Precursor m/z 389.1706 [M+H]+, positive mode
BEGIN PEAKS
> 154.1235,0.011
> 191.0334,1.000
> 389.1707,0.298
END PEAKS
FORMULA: C21H25FN2O2S
SMILES: O=C(CN1CCOC2CCCCC21)NC(c1ccc(F)cc1)c1cccs1
INSTRUMENT: Bruker timsTOF Pro 2
COLLISION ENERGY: 20 eV
CCS: 195.9
